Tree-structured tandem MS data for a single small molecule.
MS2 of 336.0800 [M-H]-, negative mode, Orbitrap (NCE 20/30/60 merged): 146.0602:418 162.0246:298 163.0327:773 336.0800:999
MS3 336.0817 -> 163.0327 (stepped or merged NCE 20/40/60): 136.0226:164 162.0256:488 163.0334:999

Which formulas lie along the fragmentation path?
C18H14N3O2S- -(C10H7NO2)-> C8H7N2S-
1. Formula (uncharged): C18H15N3O2S
2. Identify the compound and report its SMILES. Cc1ccc2nc(NC(=O)Cc3noc4ccc(C)cc34)sc2c1
